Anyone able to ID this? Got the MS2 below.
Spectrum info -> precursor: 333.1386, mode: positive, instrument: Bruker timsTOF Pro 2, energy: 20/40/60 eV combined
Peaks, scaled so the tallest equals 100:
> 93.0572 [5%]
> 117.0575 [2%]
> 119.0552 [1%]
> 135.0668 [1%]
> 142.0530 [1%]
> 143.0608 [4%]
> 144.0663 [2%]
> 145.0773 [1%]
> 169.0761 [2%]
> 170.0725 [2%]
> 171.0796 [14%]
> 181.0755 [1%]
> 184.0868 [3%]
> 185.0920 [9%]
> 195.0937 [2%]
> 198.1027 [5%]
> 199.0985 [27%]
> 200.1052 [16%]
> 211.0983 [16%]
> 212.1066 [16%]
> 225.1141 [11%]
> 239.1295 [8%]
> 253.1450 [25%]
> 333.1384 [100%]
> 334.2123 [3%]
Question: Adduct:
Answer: [M+H]+
Question: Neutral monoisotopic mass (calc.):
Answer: 332.1307
Question: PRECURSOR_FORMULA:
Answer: C16H21N4O2S+
Question: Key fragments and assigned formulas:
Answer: 253.1450 C15H17N4+; 211.0983 C12H11N4+; 199.0985 C11H11N4+
Question: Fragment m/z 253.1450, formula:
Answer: C15H17N4+
Question: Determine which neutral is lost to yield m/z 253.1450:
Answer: CH4O2S
Question: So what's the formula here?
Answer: C16H20N4O2S
Question: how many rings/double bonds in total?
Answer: 9
Question: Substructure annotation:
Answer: aniline nitrogen, benzene ring, pyrrolidine, pyrimidine
Question: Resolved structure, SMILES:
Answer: CS(=O)(=O)CC1CCN(c2cc(Nc3ccccc3)ncn2)C1
